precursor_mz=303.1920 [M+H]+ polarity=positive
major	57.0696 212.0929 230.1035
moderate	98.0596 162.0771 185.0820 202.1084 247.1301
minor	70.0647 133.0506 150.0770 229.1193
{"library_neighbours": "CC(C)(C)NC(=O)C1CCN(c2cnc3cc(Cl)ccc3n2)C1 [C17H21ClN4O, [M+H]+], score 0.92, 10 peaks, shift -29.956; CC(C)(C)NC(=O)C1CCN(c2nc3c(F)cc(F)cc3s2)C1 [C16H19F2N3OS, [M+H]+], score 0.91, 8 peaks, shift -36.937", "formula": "C15H22N6O", "fragments": "247.1301 C11H15N6O+, 230.1035 C11H12N5O+, 212.0929 C11H10N5+, 202.1084 C10H12N5+, 185.0820 C10H9N4+, 162.0771 C7H8N5+, 98.0596 C5H8NO+, 57.0696 C4H9+", "smiles": "Cn1ncc2c(N3CCC(C(=O)NC(C)(C)C)C3)ncnc21", "name": "N-tert-butyl-1-{1-methyl-1H-pyrazolo[3,4-d]pyrimidin-4-yl}pyrrolidine-3-carboxamide", "instrument": "Orbitrap ID-X", "collision_energy": "60% (normalized)"}
